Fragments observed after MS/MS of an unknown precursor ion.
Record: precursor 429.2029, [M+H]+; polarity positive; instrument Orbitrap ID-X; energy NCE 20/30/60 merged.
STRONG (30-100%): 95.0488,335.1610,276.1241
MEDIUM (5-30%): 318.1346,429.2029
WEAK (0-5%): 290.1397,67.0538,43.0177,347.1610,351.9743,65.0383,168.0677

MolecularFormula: C24H24N6O2. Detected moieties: amide; benzene ring; furan; pyrazole. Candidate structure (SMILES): Cc1ccc(CNC(=O)CCc2nnc3c4cc(-c5ccc(C)c(C)c5)nn4ccn23)o1.
